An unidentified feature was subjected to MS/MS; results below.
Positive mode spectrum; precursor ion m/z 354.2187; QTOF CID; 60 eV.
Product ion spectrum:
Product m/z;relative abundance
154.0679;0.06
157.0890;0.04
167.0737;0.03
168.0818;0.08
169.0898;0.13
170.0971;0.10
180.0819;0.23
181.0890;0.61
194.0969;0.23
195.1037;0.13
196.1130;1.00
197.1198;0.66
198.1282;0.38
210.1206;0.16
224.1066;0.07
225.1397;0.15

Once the [M+H]+ adduct is accounted for, M = 354.2187 - 1.0073 = 353.2114 Da.
Formula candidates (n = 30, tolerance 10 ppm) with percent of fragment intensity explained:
C21H27N3O2 +3.1 ppm, 95%
C13H31N5O4S +4.9 ppm, 84%
C16H25F2N7 -7.2 ppm, 63%
C14H24FN9O +7.5 ppm, 62%
C26H27N -8.3 ppm, 89%
Only C21H27N3O2 explains m/z 225.1397, assigning it to C15H17N2+; C26H27N does not.
Preferred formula C21H27N3O2 -- +3.1 ppm, RDBE 10, strongest fragment support.
Annotated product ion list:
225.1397 C15H17N2+, loss of C6H11NO2
198.1282 C14H16N+, loss of C7H12N2O2
197.1198 C14H15N+, loss of C7H13N2O2
196.1130 C14H14N+, loss of C7H14N2O2
194.0969 C14H12N+, loss of C7H16N2O2
181.0890 C13H11N+, loss of C8H17N2O2
180.0819 C13H10N+, loss of C8H18N2O2
Each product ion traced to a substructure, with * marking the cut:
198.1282 *c1c2c(nc3ccc(C)cc13)CCCC2
197.1198 *c1c2c(nc3ccc(C)cc13)CCCC2
196.1130 *c1c2c(nc3ccc(C)cc13)CCCC2
194.0969 *c1c2c(nc3ccc(C)cc13)CCCC2
Spectrum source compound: CCN(CC(=O)N(C)C)C(=O)c1c2c(nc3ccc(C)cc13)CCCC2, C21H27N3O2.
